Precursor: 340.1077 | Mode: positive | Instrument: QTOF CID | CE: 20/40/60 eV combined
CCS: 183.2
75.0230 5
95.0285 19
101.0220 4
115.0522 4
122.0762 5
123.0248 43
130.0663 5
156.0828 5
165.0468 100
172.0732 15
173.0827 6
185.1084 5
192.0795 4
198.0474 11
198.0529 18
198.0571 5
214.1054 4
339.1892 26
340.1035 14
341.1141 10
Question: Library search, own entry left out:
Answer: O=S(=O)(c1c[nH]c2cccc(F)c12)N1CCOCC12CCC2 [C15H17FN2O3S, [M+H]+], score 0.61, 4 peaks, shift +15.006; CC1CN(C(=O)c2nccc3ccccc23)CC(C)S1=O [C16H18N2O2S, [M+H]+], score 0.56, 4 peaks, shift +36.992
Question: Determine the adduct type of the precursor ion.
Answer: [M+Na]+
Question: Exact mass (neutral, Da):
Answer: 317.1198
Question: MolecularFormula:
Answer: C16H19N3O2S
Question: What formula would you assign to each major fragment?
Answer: 198.0529 C10H9NNaO2+, 172.0732 C9H11NNaO+, 165.0468 C6H10N2NaS+, 75.0230 C6H3+
Question: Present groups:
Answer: alcohol, urea, benzene ring, thiazole
Question: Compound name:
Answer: 1-[(1S,2R)-2-hydroxy-2,3-dihydro-1H-inden-1-yl]-3-(4-propyl-1,3-thiazol-2-yl)urea
Question: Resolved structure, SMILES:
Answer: CCCc1csc(NC(=O)NC2c3ccccc3CC2O)n1
